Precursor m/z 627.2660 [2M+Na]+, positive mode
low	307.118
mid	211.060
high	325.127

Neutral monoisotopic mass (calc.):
302.1379
Proposed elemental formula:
C15H18N4O3
Instrument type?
Bruker timsTOF Pro 2
Collision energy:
60 eV
Collision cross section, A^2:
261.1
